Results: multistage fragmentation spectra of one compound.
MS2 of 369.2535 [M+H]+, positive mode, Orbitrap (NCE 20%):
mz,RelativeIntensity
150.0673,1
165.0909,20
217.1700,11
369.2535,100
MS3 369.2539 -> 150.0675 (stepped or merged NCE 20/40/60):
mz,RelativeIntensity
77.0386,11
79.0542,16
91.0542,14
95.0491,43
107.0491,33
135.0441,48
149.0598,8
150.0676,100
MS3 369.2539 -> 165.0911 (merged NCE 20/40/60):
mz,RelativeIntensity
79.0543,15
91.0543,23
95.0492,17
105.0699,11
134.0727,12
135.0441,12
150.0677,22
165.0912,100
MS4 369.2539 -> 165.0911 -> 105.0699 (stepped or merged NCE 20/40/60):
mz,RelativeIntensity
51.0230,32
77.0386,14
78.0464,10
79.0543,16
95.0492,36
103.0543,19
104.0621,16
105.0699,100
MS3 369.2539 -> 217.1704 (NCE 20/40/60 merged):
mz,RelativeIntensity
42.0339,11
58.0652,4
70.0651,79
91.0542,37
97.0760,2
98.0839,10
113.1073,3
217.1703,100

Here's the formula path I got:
C23H33N2O2+ -(C14H23N2)-> C9H10O2+
C23H33N2O2+ -(C13H20N2)-> C10H13O2+ -(C2H4O2)-> C8H9+
C23H33N2O2+ -(C9H12O2)-> C14H21N2+
{"formula": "C23H32N2O2", "name": "Cutamesine", "smiles": "COc1ccc(CCN2CCN(CCCc3ccccc3)CC2)cc1OC"}
